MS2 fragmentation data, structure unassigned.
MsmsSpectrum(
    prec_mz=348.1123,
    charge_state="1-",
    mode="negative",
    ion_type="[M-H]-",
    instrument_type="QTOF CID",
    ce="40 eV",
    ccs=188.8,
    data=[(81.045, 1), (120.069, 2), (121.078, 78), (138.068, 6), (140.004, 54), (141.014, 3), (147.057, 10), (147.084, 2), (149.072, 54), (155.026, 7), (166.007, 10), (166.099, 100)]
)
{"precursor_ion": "C17H19ClN3O3-", "fragments": "166.099 C8H12N3O-, 166.007 C8H5ClNO-, 155.026 C8H8ClO-, 149.072 C8H9N2O-, 147.057 C8H7N2O-, 138.068 C6H8N3O-, 121.078 C7H9N2-", "formula": "C17H20ClN3O3", "groups": "amide, methoxy, benzene ring, imidazole, aryl chloride", "smiles": "COc1cccc(Cl)c1CC(=O)NC1(c2nc(C)c[nH]2)CCOC1"}
